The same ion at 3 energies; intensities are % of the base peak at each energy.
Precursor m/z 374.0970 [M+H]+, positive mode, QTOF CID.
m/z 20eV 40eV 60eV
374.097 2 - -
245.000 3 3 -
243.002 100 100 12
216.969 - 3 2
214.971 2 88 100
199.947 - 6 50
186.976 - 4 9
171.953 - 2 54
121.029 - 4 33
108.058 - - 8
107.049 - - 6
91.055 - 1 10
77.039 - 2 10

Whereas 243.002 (C10H12BrO2+) is the most intense fragment under gentle conditions, 214.971 (C8H8BrO2+) prevails under harsh ones.
Which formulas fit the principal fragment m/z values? 243.002 C10H12BrO2+, 214.971 C8H8BrO2+, 199.947 C7H5BrO2+, 171.953 C6H5BrO+, 77.039 C6H5+. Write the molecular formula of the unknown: C16H24BrNO4. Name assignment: 4-({[(3-bromo-5-ethoxy-4-methoxyphenyl)methyl]amino}methyl)oxan-4-ol. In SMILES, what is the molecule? CCOc1cc(CNCC2(O)CCOCC2)cc(Br)c1OC.
